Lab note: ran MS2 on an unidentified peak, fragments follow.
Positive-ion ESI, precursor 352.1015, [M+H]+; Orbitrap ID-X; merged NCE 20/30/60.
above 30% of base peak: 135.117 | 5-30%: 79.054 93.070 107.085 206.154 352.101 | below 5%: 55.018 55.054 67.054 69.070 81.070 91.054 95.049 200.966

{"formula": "C16H22BrN3O", "smiles": "O=C(CCn1cc(Br)cn1)NC12CC3CC(CC(C3)C1)C2"}
